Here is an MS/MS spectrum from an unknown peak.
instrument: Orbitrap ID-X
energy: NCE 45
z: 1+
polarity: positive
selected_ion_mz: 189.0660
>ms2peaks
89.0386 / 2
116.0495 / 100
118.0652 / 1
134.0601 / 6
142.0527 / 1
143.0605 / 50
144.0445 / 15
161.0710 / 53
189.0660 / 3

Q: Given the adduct [M+H]+, what is the neutral mass? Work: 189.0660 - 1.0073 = 188.0587 Da.
With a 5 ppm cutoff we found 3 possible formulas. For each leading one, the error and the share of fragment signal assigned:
C10H8N2O2 +0.8 ppm, 100%
C7H12ClF3 +4.0 ppm, 0%
C5H11F3N2S -4.2 ppm, 0%
C10H8N2O2 explains m/z 161.0710 as C9H9N2O+, a fragment for which C7H12ClF3 has no subformula.
Result: C10H8N2O2 explains the most MS/MS signal at +0.8 ppm, RDBE 8.
Observed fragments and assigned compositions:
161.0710 C9H9N2O+, loss of carbon monoxide (CO)
144.0445 C9H6NO+, loss of CH3NO
143.0605 C9H7N2+, loss of formic acid (or H2O + CO) (CH2O2)
The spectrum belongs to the C10H8N2O2 compound Nc1c(C(=O)O)ncc2ccccc12.
